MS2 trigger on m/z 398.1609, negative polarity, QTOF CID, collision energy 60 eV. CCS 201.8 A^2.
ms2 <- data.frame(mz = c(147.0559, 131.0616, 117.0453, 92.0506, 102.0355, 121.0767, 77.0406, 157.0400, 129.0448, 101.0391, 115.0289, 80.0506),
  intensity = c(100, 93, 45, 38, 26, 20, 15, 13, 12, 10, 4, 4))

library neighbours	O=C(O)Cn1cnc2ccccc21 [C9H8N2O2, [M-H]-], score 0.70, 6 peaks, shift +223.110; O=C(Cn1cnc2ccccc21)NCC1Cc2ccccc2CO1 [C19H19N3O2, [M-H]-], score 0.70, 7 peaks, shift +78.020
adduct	[M-H]-
candidate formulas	C22H25NO6 (0.0 ppm), C23H21N5O2 (-3.4 ppm), C20H24F3NO4 (+6.1 ppm), C20H22FN5O3 (-6.2 ppm), C15H26ClN9S (-9.7 ppm); 91 CHNOPSFCl formulas within 10 ppm
formula	C23H21N5O2
fragments	147.0559 C8H7N2O-; 131.0616 C8H7N2-; 117.0453 C7H5N2-; 102.0355 C7H4N-; 92.0506 C6H6N-
smiles	c1cccc2nn(CC(=O)Nc3cc(NC(=O)Nc4ccccc4)ccc3C)cc12
